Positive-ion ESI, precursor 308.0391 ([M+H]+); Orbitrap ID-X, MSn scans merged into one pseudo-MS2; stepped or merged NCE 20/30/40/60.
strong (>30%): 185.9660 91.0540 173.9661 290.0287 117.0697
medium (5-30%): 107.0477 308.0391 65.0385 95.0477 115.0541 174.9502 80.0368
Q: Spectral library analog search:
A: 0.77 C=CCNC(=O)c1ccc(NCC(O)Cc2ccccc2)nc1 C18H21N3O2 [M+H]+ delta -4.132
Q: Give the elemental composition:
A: C13H14BrN3O
Q: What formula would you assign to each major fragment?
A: 185.9660 C5H5BrN3+, 173.9661 C4H5BrN3+, 91.0540 C7H7+
Q: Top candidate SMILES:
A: OC(CNc1ncc(Br)cn1)Cc1ccccc1
